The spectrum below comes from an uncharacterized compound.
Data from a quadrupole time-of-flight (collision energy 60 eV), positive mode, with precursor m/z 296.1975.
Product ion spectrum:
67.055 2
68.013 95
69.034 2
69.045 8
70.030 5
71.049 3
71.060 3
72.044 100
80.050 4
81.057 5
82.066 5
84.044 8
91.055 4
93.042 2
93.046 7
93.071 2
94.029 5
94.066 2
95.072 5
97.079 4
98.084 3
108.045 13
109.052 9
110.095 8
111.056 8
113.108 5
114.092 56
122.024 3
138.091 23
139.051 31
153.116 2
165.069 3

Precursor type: [M+H]+
Formula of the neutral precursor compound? C15H25N3O3
2D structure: CCC(CC)c1cc(C(=O)NCCNC(=O)C(C)C)on1
Compound: 2-methyl-N-(2-{[3-(pentan-3-yl)-1,2-oxazol-5-yl]formamido}ethyl)propanamide
